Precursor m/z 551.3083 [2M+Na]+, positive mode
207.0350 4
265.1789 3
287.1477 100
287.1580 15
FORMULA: C13H20N4O2
INSTRUMENT: Bruker timsTOF Pro 2
COLLISION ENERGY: 20/40/60 eV combined
CCS: 235.4
